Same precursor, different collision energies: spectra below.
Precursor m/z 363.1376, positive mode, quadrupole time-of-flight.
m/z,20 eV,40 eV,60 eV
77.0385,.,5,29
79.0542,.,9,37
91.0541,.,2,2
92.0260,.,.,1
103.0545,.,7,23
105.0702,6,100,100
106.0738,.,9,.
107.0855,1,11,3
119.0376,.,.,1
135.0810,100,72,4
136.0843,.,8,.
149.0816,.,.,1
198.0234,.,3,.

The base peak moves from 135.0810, C9H11O+, at the lowest energy to 105.0702, C8H9+, at the highest.
ADDUCT	[M+H]+
FRAGMENTS	135.0810 C9H11O+; 107.0855 C8H11+; 105.0702 C8H9+; 103.0545 C8H7+; 79.0542 C6H7+; 77.0385 C6H5+
FORMULA	C18H22N2O4S
SMILES	COc1ccc(C)cc1CN(C)C(=O)c1ccccc1NS(C)(=O)=O
